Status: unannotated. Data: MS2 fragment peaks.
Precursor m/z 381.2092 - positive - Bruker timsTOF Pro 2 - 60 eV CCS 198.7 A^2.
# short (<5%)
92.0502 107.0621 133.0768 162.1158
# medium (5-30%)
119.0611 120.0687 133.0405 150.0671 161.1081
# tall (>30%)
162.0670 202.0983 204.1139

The [M+H]+ assignment implies a neutral mass of 381.2092 - 1.0073 = 380.2019 Da.
Within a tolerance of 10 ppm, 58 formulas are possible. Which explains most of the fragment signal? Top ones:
C19H26F2N4O2 -1.2 ppm, 100%
C22H25FN4O +1.8 ppm, 100%
C14H24N10O3 -3.6 ppm, 99%
The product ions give C22H25FN4O and C19H26F2N4O2 the same support; formula: C22H25FN4O (+1.8 ppm, RDBE 12).
So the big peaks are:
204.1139 C11H14N3O+, loss of C11H12FN
202.0983 C11H12N3O+, loss of C11H14FN
162.0670 C8H8N3O+, loss of C14H18FN
150.0671 C7H8N3O+, loss of C15H18FN
133.0405 C7H5N2O+, loss of C15H21FN2
Here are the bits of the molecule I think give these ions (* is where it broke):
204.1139 *C(=O)NCc1ccc(N2CCCC2)nc1
202.0983 *C(=O)NCc1ccc(N2CCCC2)nc1
133.0405 *C(=O)NCc1ccc(*)nc1
Identified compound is 4-(4-fluorophenyl)-N-{[6-(pyrrolidin-1-yl)pyridin-3-yl]methyl}-1,2,3,6-tetrahydropyridine-1-carboxamide; C22H25FN4O; O=C(NCc1ccc(N2CCCC2)nc1)N1CC=C(c2ccc(F)cc2)CC1
